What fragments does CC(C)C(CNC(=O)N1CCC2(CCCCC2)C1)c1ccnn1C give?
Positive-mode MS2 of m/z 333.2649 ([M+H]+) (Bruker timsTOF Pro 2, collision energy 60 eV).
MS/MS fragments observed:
81.0699   1.00 (C6H9+) | 79.0542   0.31 (C6H7+) | 95.0859   0.17 (C7H11+) | 67.0543   0.16 (C5H7+) | 95.0608   0.12 (C5H7N2+) | 93.0702   0.09 (C7H9+) | 140.1435   0.08 (C9H18N+) | 138.1280   0.08 (C9H16N+) | 77.0388   0.07 (C6H5+) | 166.1233   0.07 (C10H16NO+) | 123.0930   0.06 (C7H11N2+) | 122.0975   0.06 (C8H12N+) | 86.0601   0.06 (C4H8NO+) | 123.1167   0.05 (C9H15+) | 109.1018   0.05 (C8H13+) | 110.0973   0.04 (C7H12N+) | 151.1240   0.04 (C9H15N2+) | 98.0604   0.04 (C5H8NO+) | 121.0766   0.04 (C7H9N2+)
